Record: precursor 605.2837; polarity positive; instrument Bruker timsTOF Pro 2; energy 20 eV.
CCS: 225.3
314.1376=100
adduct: [2M+Na]+
formula: C16H21NO4
precursor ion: C32H42N2NaO8+
